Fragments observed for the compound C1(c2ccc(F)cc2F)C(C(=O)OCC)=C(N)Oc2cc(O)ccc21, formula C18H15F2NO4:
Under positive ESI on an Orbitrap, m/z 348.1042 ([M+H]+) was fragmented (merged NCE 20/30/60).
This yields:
dominant (above 30% of base peak): 235.0567 [C13H9F2O2+],302.0629 [C16H10F2NO3+],348.1045 [C18H16F2NO4+]
intermediate (5-30%): 86.0235 [C3H4NO2+],213.0984,214.1012,215.0505 [C13H8FO2+],320.0732 [C16H12F2NO4+]
